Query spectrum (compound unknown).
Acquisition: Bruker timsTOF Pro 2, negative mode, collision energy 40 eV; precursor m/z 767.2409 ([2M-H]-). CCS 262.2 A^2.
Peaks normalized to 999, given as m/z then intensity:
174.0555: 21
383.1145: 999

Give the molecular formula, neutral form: C21H21ClN2O3
Structure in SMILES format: CC(NC(=O)C1(Cc2ccccc2Cl)CC1)c1ccc2c(c1)NC(=O)CO2
